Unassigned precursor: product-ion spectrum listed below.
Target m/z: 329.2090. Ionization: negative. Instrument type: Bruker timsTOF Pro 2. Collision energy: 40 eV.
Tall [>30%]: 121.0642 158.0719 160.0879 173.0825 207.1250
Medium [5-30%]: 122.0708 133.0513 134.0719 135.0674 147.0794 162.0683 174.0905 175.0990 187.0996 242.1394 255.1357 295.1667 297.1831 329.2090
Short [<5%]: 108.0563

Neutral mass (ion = [M-H]-): 329.2090 + 1.0073 = 330.2163 Da.
Entry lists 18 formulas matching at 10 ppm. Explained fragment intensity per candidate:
C17H26N6O -1.6 ppm, 89%
C14H27FN6O2 -5.1 ppm, 53%
C15H31N4O2P -6.6 ppm, 53%
Highest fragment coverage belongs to C17H26N6O, which deviates by -1.6 ppm and has RDBE 8.
Product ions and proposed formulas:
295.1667 C16H19N6-, loss of CH6O
207.1250 C10H15N4O-, loss of C7H10N2
173.0825 C9H9N4-, loss of C8H16N2O
160.0879 C9H10N3-, loss of C8H15N3O
158.0719 C9H8N3-, loss of C8H17N3O
The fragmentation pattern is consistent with COC1CC(c2nc(C3CC3)n[nH]2)N(Cc2ccnn2C(C)C)C1, formula C17H26N6O.
